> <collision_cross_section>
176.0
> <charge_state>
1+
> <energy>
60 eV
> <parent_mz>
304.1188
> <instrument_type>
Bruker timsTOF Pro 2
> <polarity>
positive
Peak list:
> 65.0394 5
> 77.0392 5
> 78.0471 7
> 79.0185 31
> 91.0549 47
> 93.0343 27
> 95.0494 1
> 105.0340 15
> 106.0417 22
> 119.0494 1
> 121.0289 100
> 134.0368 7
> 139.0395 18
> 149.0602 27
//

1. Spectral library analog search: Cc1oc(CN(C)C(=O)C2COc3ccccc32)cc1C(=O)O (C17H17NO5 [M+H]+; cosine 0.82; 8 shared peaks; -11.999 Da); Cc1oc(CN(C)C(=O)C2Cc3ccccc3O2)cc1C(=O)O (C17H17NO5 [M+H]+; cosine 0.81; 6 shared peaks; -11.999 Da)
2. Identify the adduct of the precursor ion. [M+H]+
3. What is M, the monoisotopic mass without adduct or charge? 303.1107
4. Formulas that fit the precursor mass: C9H17N7O3S (+0.5 ppm), C16H17NO5 (+2.8 ppm), C17H18FNOS (+7.3 ppm); 35 CHNOPSFCl formulas within 10 ppm
5. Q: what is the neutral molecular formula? C16H17NO5
6. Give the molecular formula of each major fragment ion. 121.0289 C7H5O2+; 91.0549 C7H7+; 79.0185 C5H3O+
7. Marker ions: 105.0340 = benzoyl; 77.0392 = phenyl
8. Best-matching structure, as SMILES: c1(C)oc(CNC(=O)c2cc(C)ccc2OC)cc1C(=O)O
